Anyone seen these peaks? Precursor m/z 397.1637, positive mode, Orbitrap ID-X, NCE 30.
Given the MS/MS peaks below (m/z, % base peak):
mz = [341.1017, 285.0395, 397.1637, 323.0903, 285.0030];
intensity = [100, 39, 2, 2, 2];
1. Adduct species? [M+H-H2O]+
2. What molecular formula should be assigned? C23H26O7
3. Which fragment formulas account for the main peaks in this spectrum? 341.1017 C19H17O6+, 285.0395 C15H9O6+
4. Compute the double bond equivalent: 11
5. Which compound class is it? Benzopyrans
6. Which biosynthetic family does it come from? Shikimates and Phenylpropanoids / Xanthones
7. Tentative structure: c1(O)c(O)cc2oc3cc(O)c(CC=C(C)C)c(O)c3c(=O)c2c1CCC(C)(C)O
8. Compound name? Garcinone C
